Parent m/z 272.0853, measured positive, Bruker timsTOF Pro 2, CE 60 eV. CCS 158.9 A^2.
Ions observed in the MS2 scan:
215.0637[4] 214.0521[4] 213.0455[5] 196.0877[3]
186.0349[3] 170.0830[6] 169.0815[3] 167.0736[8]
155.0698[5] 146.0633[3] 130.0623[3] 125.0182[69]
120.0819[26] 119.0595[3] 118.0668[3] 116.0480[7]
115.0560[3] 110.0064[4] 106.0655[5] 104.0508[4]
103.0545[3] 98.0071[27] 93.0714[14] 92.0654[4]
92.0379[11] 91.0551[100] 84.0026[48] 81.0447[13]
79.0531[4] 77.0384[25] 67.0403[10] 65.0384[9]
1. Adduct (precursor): [M+H]+
2. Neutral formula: C14H13N3OS
3. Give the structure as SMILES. Cc1ccc(NCc2nc(-c3cccs3)no2)cc1
